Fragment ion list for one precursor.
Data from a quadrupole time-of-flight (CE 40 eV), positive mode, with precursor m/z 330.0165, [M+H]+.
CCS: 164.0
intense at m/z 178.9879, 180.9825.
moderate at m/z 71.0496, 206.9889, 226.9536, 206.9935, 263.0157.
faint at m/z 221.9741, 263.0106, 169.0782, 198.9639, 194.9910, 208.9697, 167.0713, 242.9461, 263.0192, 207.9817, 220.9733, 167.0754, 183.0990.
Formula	C11H11ClF3NO3S
Smiles	O=S(=O)(NC1CCOC1)c1ccc(Cl)c(C(F)(F)F)c1
